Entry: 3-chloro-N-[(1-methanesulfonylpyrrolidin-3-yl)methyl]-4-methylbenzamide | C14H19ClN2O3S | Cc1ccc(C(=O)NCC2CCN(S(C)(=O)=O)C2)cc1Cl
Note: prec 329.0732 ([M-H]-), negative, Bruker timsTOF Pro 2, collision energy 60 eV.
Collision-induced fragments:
dominant, above 30% of base peak	78.973 [HNO2S-], 78.985 [CH3O2S-], 93.997 [CH4NO2S-]
intermediate, 5-30%	63.963 [O2S-], 125.071 [C6H9N2O-], 148.041, 175.051
minor, below 5%	218.082
Collision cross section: 175.7
